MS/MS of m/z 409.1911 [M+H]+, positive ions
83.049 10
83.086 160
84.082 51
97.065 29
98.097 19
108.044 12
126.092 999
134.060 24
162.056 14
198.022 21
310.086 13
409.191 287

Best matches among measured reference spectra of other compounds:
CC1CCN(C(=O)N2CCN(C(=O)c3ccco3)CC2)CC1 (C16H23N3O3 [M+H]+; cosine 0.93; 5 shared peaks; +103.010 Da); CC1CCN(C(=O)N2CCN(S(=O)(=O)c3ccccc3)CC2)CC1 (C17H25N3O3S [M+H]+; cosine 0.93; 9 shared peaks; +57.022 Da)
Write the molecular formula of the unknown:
C19H28N4O4S
Key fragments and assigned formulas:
126.092 C7H12NO+; 84.082 C5H10N+; 83.086 C6H11+
Annotated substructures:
amide, sulfonamide, urea, benzene ring, piperidine, piperazine
What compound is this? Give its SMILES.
C1CN(C(=O)N2CCC(C)CC2)CCN1S(=O)(=O)c1ccc(NC(C)=O)cc1
Instrument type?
Bruker timsTOF Pro 2
Energy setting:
20/40/60 eV combined
CCS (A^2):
196.6
